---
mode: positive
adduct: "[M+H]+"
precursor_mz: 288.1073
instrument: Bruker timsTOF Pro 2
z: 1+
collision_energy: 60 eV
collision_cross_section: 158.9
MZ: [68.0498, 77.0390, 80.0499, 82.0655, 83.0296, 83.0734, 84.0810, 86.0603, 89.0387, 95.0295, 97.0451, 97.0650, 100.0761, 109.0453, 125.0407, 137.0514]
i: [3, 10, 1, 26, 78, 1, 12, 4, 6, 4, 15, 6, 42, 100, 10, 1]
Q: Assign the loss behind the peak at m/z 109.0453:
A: C6H13NO3S
Q: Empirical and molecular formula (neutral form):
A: C13H18FNO3S
Q: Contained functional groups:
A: methoxy; sulfonamide; benzene ring; piperidine; aryl fluoride
Q: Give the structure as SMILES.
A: COC1CCN(S(=O)(=O)c2ccc(C)cc2F)CC1
